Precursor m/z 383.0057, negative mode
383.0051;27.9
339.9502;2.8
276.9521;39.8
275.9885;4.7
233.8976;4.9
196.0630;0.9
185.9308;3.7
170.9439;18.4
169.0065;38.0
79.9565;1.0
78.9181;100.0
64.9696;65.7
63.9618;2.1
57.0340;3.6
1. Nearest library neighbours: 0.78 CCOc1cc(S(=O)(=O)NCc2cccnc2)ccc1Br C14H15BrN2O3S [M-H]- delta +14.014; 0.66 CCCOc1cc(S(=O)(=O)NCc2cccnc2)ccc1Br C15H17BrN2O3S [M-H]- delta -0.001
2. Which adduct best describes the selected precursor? [M-H]-
3. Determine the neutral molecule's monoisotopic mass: 384.0143
4. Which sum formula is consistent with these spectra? C15H17BrN2O3S
5. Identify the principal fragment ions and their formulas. 233.8976 C6H3BrO3S-; 170.9439 C6H4BrO-; 169.0065 C6H5N2O2S-; 78.9181 Br-; 64.9696 HO2S-
6. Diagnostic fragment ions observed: 78.9181 = bromide
7. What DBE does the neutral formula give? 8
8. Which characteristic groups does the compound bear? sulfonamide; benzene ring; pyridine; aryl bromide
9. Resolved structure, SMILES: CCCOc1cc(S(=O)(=O)NCc2ccncc2)ccc1Br
10. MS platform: Orbitrap ID-X
11. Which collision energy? NCE 30
